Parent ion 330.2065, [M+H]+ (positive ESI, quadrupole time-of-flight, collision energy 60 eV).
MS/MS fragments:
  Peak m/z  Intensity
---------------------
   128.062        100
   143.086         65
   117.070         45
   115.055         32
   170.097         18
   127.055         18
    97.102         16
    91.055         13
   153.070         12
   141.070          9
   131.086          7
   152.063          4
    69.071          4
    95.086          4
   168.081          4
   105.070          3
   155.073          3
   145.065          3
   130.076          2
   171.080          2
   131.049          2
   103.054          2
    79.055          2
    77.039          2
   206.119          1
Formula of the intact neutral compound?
C20H27NO3
Enter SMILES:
CC1CCCC(C(=O)N2CCC(c3ccccc3C(=O)O)CC2)C1
